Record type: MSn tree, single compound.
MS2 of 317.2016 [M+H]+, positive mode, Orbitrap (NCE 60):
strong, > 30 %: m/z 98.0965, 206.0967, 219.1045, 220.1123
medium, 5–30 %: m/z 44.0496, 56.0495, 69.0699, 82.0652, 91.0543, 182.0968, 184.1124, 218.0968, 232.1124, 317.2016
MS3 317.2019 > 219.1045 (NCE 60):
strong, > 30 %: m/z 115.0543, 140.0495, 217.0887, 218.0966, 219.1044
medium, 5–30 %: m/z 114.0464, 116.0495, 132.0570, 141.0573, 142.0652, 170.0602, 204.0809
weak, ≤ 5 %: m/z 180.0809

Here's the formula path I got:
C22H25N2+ -(C6H12N)-> C16H13N+
Q: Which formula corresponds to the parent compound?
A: C22H24N2
Q: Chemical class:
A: Quinolines and derivatives / Phenylquinolines
Q: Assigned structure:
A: c1ccc(-c2cc(CCC3CCNCC3)c3ccccc3n2)cc1
Q: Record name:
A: Pipequaline
